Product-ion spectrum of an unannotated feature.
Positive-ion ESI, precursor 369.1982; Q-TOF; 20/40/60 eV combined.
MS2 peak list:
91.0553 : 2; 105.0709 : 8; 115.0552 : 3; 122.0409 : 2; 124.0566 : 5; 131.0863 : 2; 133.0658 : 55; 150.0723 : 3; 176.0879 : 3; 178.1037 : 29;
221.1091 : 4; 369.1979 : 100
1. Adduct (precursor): [M+H]+
2. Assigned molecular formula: C22H25FN2O2
3. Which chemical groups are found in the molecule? amide; aniline nitrogen; benzene ring; piperidine; aryl fluoride
4. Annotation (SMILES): O=C(CC1OCCc2ccccc21)NC1CCN(c2ccc(F)cc2)CC1
5. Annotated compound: 2-(3,4-dihydro-1H-2-benzopyran-1-yl)-N-[1-(4-fluorophenyl)piperidin-4-yl]acetamide
